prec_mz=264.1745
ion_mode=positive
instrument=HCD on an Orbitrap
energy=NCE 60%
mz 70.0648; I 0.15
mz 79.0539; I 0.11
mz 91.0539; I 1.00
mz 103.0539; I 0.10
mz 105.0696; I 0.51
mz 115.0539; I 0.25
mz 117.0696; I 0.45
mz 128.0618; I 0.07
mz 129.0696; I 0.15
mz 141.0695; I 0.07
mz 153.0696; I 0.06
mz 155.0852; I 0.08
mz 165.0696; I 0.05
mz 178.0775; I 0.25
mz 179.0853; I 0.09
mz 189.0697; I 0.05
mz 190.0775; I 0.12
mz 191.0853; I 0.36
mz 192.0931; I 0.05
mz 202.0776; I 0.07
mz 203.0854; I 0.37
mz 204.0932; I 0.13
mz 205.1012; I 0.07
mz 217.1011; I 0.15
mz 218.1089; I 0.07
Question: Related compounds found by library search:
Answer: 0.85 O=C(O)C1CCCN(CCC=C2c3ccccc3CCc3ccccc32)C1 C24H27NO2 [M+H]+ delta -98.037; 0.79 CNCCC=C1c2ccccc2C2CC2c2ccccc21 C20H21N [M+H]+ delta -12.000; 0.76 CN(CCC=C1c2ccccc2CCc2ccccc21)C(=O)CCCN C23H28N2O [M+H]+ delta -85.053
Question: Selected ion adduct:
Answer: [M+H]+
Question: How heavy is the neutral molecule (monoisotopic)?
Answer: 263.1674
Question: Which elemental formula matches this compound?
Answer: C19H21N
Question: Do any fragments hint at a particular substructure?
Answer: 91.0539 = benzyl/tropylium
Question: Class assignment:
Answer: Benzenoids > Dibenzocycloheptenes
Question: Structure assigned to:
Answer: nortriptyline
Question: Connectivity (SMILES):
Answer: CNCCC=C1c2ccccc2CCc2ccccc21
